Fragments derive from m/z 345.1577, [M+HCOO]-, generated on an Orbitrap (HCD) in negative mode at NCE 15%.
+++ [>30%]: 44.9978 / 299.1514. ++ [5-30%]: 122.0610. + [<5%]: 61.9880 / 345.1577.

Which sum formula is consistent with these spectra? C16H20N4O2. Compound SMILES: c1ccc(OC)cc1NC(=O)NC1CCCc2nn(C)cc21.
